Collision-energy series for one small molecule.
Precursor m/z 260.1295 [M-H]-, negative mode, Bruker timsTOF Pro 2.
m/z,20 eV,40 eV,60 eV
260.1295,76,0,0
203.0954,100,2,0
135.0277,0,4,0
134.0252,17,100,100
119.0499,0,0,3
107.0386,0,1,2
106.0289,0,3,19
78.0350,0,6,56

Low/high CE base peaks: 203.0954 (C12H13NO2-) / 134.0252 (C7H4NO2-).
Q: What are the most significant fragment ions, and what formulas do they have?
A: 203.0954 C12H13NO2-, 134.0252 C7H4NO2-, 106.0289 C6H4NO-, 78.0350 C5H4N-
Q: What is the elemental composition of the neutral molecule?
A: C15H19NO3
Q: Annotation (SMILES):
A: O=C(Nc1ccc(OC2COC2)cc1)C1CCCC1
